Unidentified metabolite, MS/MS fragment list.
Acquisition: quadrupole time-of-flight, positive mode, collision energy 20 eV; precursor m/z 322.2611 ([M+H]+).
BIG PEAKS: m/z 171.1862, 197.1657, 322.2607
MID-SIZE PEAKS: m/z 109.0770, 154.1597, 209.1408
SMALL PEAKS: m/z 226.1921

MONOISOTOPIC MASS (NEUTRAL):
321.2529
Write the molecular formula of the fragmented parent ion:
C17H32N5O+
Peak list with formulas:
197.1657 C11H21N2O+; 171.1862 C10H23N2+; 109.0770 C6H9N2+
Ion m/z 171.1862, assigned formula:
C10H23N2+
Neutral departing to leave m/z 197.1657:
C6H11N3
Anyone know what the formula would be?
C17H31N5O
From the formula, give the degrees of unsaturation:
5
Groups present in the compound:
tertiary amine, urea, piperidine, pyrazole
Write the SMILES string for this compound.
Cc1c(CNC(=O)NC(C)CN2CC(C)CC(C)C2)cnn1C
Chemical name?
3-[(1,5-dimethyl-1H-pyrazol-4-yl)methyl]-1-[1-(3,5-dimethylpiperidin-1-yl)propan-2-yl]urea
